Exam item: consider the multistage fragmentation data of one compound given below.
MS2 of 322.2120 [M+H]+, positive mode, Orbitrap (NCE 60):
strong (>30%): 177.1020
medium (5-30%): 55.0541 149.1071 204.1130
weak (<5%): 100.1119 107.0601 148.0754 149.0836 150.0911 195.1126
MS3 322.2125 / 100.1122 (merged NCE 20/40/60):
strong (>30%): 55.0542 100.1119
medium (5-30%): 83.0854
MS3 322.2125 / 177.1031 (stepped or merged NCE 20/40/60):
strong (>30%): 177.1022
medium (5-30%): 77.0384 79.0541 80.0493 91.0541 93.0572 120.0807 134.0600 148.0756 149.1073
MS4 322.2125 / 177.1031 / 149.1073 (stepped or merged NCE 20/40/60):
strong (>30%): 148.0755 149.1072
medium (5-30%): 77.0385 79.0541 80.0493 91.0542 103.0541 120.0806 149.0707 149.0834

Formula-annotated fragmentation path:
C17H28N3O3+, minus C11H14N2O3 gives C6H14N+
C17H28N3O3+, minus C7H15NO2 gives C10H13N2O+, minus CO gives C9H13N2+
FORMULA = C17H27N3O3
SMILES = CCC(C)C(CO)NC(=O)Cn1nc2c(cc1=O)CCCCC2
